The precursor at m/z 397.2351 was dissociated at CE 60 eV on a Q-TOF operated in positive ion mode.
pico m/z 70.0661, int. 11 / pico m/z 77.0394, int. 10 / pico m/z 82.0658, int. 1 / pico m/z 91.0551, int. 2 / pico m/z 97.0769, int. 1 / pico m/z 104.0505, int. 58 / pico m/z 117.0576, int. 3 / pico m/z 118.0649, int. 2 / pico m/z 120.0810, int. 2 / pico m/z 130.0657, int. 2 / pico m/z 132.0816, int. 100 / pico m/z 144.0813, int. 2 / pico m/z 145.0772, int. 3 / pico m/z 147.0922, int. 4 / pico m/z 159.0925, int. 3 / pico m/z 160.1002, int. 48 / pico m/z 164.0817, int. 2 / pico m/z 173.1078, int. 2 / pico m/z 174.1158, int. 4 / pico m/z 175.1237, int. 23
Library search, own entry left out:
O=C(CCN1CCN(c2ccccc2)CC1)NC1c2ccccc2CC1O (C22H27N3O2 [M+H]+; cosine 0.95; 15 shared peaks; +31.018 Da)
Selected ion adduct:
[M+H]+
Neutral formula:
C21H28N6O2
Tentative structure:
Cn1cc(N2CCC(NC(=O)CCN3CCN(c4ccccc4)CC3)C2=O)cn1
